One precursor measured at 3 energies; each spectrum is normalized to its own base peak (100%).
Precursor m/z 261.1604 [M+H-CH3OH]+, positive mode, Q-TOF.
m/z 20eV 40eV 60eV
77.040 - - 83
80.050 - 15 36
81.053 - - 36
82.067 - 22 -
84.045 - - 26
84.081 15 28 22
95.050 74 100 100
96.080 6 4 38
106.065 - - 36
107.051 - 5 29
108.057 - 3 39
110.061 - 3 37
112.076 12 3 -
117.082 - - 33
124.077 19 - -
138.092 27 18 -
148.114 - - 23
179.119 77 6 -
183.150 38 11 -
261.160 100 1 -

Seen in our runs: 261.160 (C15H21N2O2+) tops the low-energy scan, 95.050 (C6H7O+) tops the high-energy scan.
1. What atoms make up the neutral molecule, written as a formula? C16H24N2O3
2. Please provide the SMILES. COCc1ccc(CN2CCCCC2C2CNC(=O)C2)o1
